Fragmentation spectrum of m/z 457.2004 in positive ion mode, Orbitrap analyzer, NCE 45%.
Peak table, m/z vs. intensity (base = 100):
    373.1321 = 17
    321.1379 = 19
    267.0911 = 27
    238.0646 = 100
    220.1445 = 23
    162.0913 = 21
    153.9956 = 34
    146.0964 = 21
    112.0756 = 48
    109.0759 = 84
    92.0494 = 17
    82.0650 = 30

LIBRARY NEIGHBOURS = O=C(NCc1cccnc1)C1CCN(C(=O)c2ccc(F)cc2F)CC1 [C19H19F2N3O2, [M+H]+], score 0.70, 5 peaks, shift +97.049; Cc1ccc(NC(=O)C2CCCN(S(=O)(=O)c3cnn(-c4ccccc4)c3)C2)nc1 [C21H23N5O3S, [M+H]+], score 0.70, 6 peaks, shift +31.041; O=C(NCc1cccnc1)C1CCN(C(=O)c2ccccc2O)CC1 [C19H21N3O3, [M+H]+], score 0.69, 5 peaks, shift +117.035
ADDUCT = [M+H]+
CANDIDATE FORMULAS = C22H28N6O3S (-2.7 ppm), C22H25F5N4O (-3.8 ppm), C15H34ClN8O2PS (-4.5 ppm), C12H31F2N6O8P (+4.9 ppm); 102 CHNOPSFCl formulas within 5 ppm
FORMULA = C22H28N6O3S
NAME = 1-{[1-(BUTAN-2-YL)-1H-1,2,3-BENZOTRIAZOL-5-YL]SULFONYL}-N-[(PYRIDIN-3-YL)METHYL]PIPERIDINE-4-CARBOXAMIDE
SMILES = CCC(C)n1nnc2cc(S(=O)(=O)N3CCC(C(=O)NCc4cccnc4)CC3)ccc21
